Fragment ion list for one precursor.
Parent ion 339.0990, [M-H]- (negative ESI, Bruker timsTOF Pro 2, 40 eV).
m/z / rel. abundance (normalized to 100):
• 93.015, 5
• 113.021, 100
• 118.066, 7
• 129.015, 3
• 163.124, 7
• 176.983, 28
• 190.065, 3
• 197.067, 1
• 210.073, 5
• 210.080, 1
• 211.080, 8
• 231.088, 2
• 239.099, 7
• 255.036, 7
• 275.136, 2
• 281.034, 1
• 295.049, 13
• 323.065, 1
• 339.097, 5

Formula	C16H18F2N2O2S
Groups	tertiary amine, aniline nitrogen, sulfonamide, benzene ring, aryl fluoride
Smiles	Cc1ccc(CN(C)C)cc1NS(=O)(=O)c1cccc(F)c1F
